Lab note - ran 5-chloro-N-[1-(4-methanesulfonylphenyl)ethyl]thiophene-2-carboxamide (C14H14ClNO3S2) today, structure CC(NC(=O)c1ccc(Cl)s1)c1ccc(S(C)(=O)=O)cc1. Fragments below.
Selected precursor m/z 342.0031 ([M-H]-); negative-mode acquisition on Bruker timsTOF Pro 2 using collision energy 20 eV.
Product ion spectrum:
HIGH [over 30%]:
116.9573 [C4H2ClS-]	155.0177 [C7H7O2S-]	224.0387 [C10H10NO3S-]
MID [5 to 30%]:
342.0033 [C14H13ClNO3S2-]
LOW [up to 5%]:
80.9810 [C4HS-]	306.0272 [C14H12NO3S2-]
CCS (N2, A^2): 181.1
